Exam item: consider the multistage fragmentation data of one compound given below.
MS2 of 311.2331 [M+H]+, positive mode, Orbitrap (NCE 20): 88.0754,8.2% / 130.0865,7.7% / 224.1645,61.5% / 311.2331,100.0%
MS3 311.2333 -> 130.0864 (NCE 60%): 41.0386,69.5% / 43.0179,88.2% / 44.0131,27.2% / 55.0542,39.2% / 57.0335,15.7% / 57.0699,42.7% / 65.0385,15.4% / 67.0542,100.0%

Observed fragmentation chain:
C17H31N2O3+ -(C11H19NO)-> C6H12NO2+
{"formula": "C17H30N2O3", "smiles": "C1CCOCC1C(=O)NCC1(N2CCOCC2)CCCCC1"}
